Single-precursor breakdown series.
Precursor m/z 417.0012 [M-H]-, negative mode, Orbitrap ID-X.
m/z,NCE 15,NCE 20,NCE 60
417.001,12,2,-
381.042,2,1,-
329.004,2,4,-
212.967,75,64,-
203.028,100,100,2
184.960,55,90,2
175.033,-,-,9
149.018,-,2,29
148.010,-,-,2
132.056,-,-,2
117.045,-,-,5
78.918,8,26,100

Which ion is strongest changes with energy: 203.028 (C10H7N2OS-) at the low end, 78.918 (Br-) at the high end.
1. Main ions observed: 212.967 C7H6BrN2O-, 203.028 C10H7N2OS-, 149.018 C7H5N2S-, 78.918 Br-
2. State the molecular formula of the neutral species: C17H15BrN4O2S
3. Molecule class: Benzimidazoles
4. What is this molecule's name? KH7
5. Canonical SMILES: CC(Sc1nc2ccccc2[nH]1)C(=O)NN=Cc1cc(Br)ccc1O
